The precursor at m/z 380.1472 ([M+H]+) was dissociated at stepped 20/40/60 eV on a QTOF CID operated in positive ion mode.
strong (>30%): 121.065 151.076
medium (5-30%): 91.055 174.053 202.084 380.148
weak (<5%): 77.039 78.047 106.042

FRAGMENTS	174.053 C8H7F3N+; 121.065 C8H9O+; 91.055 C7H7+
FORMULA	C20H20F3NO3
RDBE	10
GROUPS	amide, methoxy, benzene ring, trifluoromethyl
SMILES	c1cc2c(cc1C(F)(F)F)CCCN2C(=O)Cc1ccc(OC)cc1OC
